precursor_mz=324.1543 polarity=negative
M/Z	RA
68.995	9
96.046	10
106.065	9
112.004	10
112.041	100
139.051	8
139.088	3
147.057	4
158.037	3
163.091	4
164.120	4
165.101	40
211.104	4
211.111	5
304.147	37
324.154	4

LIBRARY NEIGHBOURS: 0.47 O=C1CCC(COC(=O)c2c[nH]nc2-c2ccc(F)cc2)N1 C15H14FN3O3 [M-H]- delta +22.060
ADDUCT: [M-H]-
NEUTRAL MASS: 325.1613
FORMULA: C13H22F3N3O3
PRECURSOR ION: C13H21F3N3O3-
NAME: (2S,5R)-5-[ethyl({2-[methyl(2,2,2-trifluoroethyl)amino]ethyl})carbamoyl]pyrrolidine-2-carboxylic acid
SMILES: CCN(CCN(C)CC(F)(F)F)C(=O)C1CCC(C(=O)O)N1
INSTRUMENT: Bruker timsTOF Pro 2
COLLISION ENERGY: 40 eV
CCS: 173.2
